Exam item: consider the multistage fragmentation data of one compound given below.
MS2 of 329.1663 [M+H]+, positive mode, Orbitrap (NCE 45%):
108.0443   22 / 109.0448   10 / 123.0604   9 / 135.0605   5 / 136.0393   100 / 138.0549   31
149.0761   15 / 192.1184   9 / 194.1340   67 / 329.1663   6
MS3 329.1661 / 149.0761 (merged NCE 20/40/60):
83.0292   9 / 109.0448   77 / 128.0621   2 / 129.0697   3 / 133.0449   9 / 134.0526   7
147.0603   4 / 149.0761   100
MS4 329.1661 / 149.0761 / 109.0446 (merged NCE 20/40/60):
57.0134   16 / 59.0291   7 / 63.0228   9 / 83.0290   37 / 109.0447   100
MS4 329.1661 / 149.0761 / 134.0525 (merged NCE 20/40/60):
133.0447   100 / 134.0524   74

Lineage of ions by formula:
C19H22FN2O2+, minus C9H12N2O2 gives C10H10F+, minus C3H4 gives C7H6F+
C19H22FN2O2+, minus C9H12N2O2 gives C10H10F+, minus CH3 gives C9H7F+
1. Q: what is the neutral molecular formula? C19H21FN2O2
2. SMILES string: Cc1cc(=O)[nH]cc1C(=O)N1CCCC(c2ccc(F)cc2)CC1
